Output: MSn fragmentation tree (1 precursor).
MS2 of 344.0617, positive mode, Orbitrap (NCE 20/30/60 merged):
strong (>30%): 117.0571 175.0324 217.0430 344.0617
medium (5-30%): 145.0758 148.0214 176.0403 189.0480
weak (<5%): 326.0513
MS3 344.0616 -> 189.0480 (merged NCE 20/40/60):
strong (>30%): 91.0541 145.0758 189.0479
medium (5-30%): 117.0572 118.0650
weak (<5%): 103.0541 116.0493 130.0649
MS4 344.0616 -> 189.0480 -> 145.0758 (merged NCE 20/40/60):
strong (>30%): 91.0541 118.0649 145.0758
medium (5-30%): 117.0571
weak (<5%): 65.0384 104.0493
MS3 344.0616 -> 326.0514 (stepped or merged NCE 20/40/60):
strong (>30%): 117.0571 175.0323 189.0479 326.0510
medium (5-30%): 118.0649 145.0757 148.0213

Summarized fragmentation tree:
C17H15ClN3OS+ -(C7H6ClNO)-> C10H9N2S+ -(CS)-> C9H9N2+
C17H15ClN3OS+ -(H2O)-> C17H13ClN3S+
1. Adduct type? [M+H]+
2. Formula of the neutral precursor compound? C17H14ClN3OS
3. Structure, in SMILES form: c1(Cl)cccc(NC(=O)CSc2ncc(-c3ccccc3)[nH]2)c1
